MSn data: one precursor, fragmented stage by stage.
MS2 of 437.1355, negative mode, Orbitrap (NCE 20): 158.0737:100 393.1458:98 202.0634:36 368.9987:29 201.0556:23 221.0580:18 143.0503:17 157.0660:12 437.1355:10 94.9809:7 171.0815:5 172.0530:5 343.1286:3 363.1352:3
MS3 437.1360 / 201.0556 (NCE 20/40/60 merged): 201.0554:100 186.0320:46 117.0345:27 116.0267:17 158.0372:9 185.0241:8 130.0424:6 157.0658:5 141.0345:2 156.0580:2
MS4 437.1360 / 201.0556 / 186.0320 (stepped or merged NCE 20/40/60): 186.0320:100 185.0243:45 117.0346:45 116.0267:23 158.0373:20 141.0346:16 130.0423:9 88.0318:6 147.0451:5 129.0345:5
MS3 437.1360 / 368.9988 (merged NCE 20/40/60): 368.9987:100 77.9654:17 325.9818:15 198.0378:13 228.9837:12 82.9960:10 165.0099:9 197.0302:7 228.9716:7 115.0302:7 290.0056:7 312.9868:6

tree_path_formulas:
C26H20F3O3-, minus C14H11F3 gives C12H9O3-, minus CH3 gives C11H6O3-
Adduct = [M-H]-
Formula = C26H21F3O3
Smiles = CC#CC(CC(=O)O)c1ccc(OCc2cccc(-c3ccc(C(F)(F)F)cc3)c2)cc1
